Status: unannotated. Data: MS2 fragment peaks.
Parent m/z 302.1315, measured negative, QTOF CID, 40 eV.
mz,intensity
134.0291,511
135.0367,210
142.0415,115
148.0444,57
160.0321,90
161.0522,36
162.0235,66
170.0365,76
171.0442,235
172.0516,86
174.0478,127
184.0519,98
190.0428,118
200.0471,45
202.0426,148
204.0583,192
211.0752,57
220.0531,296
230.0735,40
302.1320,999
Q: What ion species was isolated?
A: [M-H]-
Q: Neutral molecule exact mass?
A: 303.1383
Q: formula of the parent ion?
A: C16H17FN3O2-
Q: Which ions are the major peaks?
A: 220.0531 C10H7FN3O2-; 204.0583 C10H7FN3O-; 202.0426 C10H5FN3O-; 190.0428 C9H5FN3O-; 174.0478 C9H5FN3-; 142.0415 C8H4N3-; 135.0367 C7H4FN2-; 134.0291 C7H3FN2-
Q: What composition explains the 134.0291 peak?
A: C7H3FN2-
Q: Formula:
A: C16H18FN3O2
Q: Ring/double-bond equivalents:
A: 9
Q: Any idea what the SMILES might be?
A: CC1(C2CC2)COCCN1C(=O)c1ccc2[nH]cnc2c1F
Q: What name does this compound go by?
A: 5-(3-cyclopropyl-3-methylmorpholine-4-carbonyl)-4-fluoro-1H-1,3-benzodiazole
